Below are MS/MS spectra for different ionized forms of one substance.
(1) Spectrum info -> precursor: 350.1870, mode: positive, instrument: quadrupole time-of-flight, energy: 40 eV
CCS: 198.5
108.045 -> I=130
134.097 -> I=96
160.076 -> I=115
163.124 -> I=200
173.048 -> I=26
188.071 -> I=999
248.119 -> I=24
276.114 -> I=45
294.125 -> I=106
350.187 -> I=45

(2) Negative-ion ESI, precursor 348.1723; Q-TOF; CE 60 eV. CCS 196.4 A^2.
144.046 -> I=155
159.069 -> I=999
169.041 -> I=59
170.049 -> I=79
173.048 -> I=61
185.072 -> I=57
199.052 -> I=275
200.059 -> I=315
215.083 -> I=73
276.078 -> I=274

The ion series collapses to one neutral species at 349.1797 from 350.1870 as [M+H]+, 349.1796 from 348.1723 as [M-H]-.
- Molecular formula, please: C21H23N3O2
- Annotate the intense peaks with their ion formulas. from the [M-H]- precursor, 276.078 C16H10N3O2-; 200.059 C11H8N2O2-; 199.052 C11H7N2O2-; 159.069 C10H9NO-; 144.046 C9H6NO-
- Proposed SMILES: CC1(C)C(=O)Nc2ccc(C(=O)N3CC(C)(C)C3c3cccnc3)cc21
- Compound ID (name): 5-[3,3-dimethyl-2-(pyridin-3-yl)azetidine-1-carbonyl]-3,3-dimethyl-2,3-dihydro-1H-indol-2-one
